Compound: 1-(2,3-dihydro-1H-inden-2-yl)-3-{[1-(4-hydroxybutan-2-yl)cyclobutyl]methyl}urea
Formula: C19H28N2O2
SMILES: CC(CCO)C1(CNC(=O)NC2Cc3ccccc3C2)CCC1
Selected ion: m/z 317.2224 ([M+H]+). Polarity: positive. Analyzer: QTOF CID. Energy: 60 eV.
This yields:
[67.0544,0.178] C5H7+
[77.0382,0.092] C6H5+
[79.0543,0.461] C6H7+
[81.0697,0.808] C6H9+
[91.0544,0.330] C7H7+
[93.0702,0.064] C7H9+
[95.0860,0.199] C7H11+
[115.0547,0.589] C9H7+
[117.0703,1.000] C9H9+
